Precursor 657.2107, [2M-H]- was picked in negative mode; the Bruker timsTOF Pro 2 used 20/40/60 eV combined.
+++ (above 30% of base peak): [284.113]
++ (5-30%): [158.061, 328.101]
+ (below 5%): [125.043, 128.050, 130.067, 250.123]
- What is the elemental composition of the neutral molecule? C18H19NO3S
- Annotated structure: OC(=O)C1CCN(C(=O)c2cc(C)c(CC)s2)c2ccccc21
- Name: 1-(5-ethyl-4-methylthiophene-2-carbonyl)-1,2,3,4-tetrahydroquinoline-4-carboxylic acid
